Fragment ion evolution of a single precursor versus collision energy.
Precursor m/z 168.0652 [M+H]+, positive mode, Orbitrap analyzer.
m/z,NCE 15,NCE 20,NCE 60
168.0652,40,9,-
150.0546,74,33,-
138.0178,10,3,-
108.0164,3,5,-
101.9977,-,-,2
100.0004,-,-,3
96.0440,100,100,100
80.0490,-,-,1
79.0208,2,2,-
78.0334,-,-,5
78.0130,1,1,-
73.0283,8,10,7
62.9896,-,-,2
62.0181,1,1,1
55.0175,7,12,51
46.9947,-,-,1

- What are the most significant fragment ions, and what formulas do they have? 150.0546 C8H8NO2+, 96.0440 C5H6NO+, 73.0283 C3H5O2+, 55.0175 C3H3O+
- Provide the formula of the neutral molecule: C8H9NO3
- Top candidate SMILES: O=C(O)CCn1ccccc1=O
- State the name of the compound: 3-(2-oxopyridin-1(2H)-yl)propanoic acid
